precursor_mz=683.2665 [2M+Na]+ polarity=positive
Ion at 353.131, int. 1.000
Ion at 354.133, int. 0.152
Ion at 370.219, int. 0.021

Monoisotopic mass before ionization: 330.1402. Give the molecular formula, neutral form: C18H22N2O2S. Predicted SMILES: Cc1ncsc1-c1ccc(CNC(=O)CCC2CCCO2)cc1. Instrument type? Bruker timsTOF Pro 2. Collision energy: 60 eV. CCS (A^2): 255.5.
